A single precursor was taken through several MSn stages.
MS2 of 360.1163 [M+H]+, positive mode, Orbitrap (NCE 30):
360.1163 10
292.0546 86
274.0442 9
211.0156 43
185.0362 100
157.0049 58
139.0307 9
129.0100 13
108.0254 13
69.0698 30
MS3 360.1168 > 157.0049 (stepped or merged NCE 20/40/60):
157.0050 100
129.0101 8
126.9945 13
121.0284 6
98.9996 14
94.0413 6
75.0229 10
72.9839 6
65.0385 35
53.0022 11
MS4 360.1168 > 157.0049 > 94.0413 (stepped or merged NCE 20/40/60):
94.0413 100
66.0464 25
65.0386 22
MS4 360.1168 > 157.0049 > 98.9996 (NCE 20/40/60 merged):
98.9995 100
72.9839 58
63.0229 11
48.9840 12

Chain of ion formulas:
C17H21ClF2NO3+ -(C10H15F2NO)-> C7H6ClO2+ -(CClO)-> C6H6O+
C17H21ClF2NO3+ -(C10H15F2NO)-> C7H6ClO2+ -(C2H2O2)-> C5H4Cl+
FORMULA: C17H20ClF2NO3
SMILES: O=C(c1cc(Cl)c2c(c1)OCCCO2)N(CC(F)F)CC1CCC1
